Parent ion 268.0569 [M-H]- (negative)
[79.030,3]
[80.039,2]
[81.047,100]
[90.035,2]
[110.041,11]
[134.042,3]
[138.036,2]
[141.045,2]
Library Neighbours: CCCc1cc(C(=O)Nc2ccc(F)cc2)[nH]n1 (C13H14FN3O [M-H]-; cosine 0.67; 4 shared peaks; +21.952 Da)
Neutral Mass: 269.0634
Formula: C11H12FN3O2S
Rdbe: 7
Smiles: Cc1cc(F)ccc1NS(=O)(=O)c1cnn(C)c1
Instrument: Bruker timsTOF Pro 2
Collision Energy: 60 eV
Ccs: 157.2
